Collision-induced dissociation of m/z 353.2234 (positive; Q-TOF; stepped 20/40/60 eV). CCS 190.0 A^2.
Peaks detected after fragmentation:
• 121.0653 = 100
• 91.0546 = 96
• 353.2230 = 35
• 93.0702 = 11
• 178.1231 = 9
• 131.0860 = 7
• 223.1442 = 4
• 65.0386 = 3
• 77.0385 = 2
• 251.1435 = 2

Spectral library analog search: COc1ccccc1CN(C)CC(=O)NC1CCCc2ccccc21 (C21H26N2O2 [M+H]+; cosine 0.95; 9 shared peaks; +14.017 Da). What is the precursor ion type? [M+H]+. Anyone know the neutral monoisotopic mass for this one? 352.2151. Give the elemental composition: C22H28N2O2. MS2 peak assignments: 121.0653 C8H9O+, 93.0702 C7H9+, 91.0546 C7H7+. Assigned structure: COc1ccccc1CN(C)C(C)C(=O)NC1CCCc2ccccc21.
